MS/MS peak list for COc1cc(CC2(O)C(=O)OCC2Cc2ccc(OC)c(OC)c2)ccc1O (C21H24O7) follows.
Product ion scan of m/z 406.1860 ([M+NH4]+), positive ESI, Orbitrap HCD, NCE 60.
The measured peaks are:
strong (>30%): 137.0596 [C8H9O2+] 151.0752 [C9H11O2+]
medium (5-30%): 107.0489 [C7H7O+] 122.0359 [C7H6O2+] 136.0518 [C8H8O2+] 149.0596 [C9H9O2+] 158.0728 [C11H10O+] 162.0674 [C10H10O2+] 172.0883 [C12H12O+] 173.0598 [C11H9O2+] 174.0677 [C11H10O2+] 188.0833 [C12H12O2+] 189.0912 [C12H13O2+]
weak (<5%): 91.0539 [C7H7+] 157.0644 [C11H9O+] 201.0916 [C13H13O2+]
